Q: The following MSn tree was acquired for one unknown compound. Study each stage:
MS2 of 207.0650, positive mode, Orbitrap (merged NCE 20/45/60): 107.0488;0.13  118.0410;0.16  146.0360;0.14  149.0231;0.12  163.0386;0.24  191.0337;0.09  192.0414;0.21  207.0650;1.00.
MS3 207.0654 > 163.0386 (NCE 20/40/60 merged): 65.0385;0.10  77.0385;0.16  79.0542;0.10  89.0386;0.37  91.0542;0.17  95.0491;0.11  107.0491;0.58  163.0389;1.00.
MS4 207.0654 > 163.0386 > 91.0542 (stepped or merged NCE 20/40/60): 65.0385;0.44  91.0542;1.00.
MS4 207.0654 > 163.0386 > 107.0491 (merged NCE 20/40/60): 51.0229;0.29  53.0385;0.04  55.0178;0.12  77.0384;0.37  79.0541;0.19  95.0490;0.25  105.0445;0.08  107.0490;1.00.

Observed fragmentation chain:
C11H11O4+ -(C2H4O)-> C9H7O3+ -(C2O2)-> C7H7O+
{"adduct": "[M+H]+", "formula": "C11H10O4", "class": "Phenylpropanoids and polyketides / Coumarins and derivatives", "np_class": "Shikimates and Phenylpropanoids; Coumarins; Simple coumarins", "name": "7,8-Dimethoxycoumarin", "smiles": "c1(OC)ccc2ccc(=O)oc2c1OC"}
